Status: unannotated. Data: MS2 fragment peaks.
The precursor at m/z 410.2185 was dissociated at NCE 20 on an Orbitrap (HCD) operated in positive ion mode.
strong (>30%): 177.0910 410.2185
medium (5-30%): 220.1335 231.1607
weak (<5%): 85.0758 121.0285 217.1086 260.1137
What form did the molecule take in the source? [M+H]+
Molecular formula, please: C22H27N5O3
Any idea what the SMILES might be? c1c(C)nn(-c2ccc(=O)n(CCNC(=O)c3ccc(OCCCC)cc3)n2)c1C
